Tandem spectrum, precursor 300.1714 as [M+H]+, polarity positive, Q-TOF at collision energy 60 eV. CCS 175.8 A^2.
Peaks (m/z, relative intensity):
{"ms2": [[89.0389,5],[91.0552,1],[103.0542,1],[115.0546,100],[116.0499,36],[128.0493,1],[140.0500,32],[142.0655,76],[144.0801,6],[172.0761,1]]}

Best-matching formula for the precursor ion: C17H22N3O2+. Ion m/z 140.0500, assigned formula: C10H6N+. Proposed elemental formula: C17H21N3O2. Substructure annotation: lactam, methoxy, secondary amine, benzene ring, pyridine. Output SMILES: COc1nc2ccccc2cc1CNCC1CCCNC1=O.
